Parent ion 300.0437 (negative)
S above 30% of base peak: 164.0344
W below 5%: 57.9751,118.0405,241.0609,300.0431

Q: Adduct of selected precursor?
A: [M-H]-
Q: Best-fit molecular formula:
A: C14H11N3O3S
Q: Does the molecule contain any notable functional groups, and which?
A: amide; benzene ring; pyridine
Q: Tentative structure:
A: O=C(NC(=S)Nc1cccnc1)c1ccc2c(c1)OCO2
Q: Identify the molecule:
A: N-(pyridin-3-ylcarbamothioyl)-1,3-benzodioxole-5-carboxamide
Q: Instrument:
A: Orbitrap ID-X
Q: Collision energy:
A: NCE 15
